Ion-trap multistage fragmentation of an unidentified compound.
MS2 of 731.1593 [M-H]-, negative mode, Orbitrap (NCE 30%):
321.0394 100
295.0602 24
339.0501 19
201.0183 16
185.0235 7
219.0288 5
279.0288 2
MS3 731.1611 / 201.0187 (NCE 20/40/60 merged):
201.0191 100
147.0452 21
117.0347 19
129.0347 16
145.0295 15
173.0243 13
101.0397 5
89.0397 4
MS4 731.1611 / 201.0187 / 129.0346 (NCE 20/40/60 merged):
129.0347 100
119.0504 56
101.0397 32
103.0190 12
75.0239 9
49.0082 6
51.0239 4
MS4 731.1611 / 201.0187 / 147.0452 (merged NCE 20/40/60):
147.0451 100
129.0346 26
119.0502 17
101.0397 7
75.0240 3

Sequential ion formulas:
C37H31O16-, minus C26H26O12 gives C11H5O4-, minus C2O3 gives C9H5O-
1. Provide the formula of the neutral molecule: C37H32O16
2. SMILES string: O(C(=O)C1c2c(C=CC(=O)OC(Cc3ccc(O)c(O)c3)C(=O)OC)ccc(O)c2OC1c1ccc(O)c(O)c1)C(Cc1ccc(O)c(O)c1)C(=O)O
3. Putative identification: 9'-Methyl lithospermate B
